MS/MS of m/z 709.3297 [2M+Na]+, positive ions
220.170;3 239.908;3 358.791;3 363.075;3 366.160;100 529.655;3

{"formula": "C19H22FN3O2", "precursor_ion": "C38H44F2N6NaO4+", "rdbe": "10", "smiles": "O=C(C1CCCN1Cc1cc(F)cc2cccnc12)N1CCOCC1", "instrument": "Bruker timsTOF Pro 2", "collision_energy": "20 eV", "ccs": "241.4"}
